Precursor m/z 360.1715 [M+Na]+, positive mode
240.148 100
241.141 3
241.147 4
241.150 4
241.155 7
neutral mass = 337.1824
formula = C17H27N3O2S
rdbe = 6
smiles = C=CCN1CCC(Nc2ccc(S(=O)(=O)C(C)(C)C)nc2)CC1
instrument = Bruker timsTOF Pro 2
collision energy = 40 eV
ccs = 202.8
